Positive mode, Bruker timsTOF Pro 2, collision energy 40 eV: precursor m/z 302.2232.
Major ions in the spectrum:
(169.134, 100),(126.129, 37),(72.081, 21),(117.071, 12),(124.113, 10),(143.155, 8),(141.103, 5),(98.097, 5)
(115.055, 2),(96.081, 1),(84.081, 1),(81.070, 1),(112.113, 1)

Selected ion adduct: [M+H]+. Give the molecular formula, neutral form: C18H27N3O. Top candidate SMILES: CCN1CCCC(CNC(=O)NC2Cc3ccccc3C2)C1.
